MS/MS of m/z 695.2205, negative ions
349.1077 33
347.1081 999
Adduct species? [2M-H]-
So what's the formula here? C17H20N2O4S
MS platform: Bruker timsTOF Pro 2
Collision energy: 20 eV
CCS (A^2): 250.4
